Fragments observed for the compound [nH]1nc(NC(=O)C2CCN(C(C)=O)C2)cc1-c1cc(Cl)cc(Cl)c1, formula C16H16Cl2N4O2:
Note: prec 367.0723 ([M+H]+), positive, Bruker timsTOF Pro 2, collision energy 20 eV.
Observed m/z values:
[367.0729, 100.0];[228.0096, 84.1];[98.0604, 17.1];[140.0711, 13.1];[325.0621, 5.4];[349.0613, 4.8]
Collision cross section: 189.1
